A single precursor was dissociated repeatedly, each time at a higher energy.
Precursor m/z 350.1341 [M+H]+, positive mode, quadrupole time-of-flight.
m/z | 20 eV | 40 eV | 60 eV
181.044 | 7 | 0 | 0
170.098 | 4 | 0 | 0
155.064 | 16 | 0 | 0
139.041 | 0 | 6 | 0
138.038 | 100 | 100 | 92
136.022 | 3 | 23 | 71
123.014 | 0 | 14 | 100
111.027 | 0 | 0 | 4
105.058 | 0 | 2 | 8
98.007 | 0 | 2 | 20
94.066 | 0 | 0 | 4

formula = C17H20FN3O2S
smiles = CC(COc1cccc(F)c1)NC(=O)NC(c1nccs1)C1CC1
